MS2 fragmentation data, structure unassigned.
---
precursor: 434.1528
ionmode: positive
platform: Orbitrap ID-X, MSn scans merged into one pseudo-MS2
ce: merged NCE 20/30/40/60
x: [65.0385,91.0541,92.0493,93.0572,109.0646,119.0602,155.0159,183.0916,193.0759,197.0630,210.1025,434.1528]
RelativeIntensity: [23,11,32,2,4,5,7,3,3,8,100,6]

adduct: [M+H]+
formula: C24H23N3O3S
smiles: c1(C)ccc(S(=O)(=O)CCCC(=O)Nc2ccccc2-c2nc3ccccc3[nH]2)cc1
